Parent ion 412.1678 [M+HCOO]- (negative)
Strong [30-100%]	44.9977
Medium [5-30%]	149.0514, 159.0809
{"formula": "C21H22FN3O2", "fragments": "159.0809 C11H11O-, 149.0514 C8H6FN2-", "groups": "amide, benzene ring, imidazole, aryl fluoride", "smiles": "Cn1c(CNC(=O)C2(c3ccccc3)CCOCC2)nc2cc(F)ccc21", "instrument": "Orbitrap ID-X", "collision_energy": "NCE 60"}
